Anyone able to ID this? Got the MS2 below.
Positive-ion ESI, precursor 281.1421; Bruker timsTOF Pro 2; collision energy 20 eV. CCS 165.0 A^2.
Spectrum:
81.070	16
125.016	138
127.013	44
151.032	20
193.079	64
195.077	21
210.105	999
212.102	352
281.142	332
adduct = [M+H]+
formula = C15H21ClN2O
smiles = CC(N)C(=O)N1CCCCCC1c1ccc(Cl)cc1
